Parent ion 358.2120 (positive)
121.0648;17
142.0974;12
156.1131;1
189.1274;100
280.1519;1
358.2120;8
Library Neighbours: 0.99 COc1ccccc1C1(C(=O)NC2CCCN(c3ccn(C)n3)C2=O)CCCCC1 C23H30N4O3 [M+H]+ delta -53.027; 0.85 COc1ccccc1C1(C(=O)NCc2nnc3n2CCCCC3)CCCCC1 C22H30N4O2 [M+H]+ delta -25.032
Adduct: [M+H]+
Candidate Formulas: C12H31N5O5S (+0.4 ppm), C20H27N3O3 (-1.5 ppm), C14H33Cl2N5O (-4.2 ppm), C14H32ClN3O5 (+4.7 ppm); 20 CHNOPSFCl formulas within 5 ppm
Formula: C20H27N3O3
Smiles: COc1ccccc1C1(C(=O)N2CCN3C(=O)NCC3C2)CCCCC1
Instrument: Orbitrap ID-X
Collision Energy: 15% (normalized)
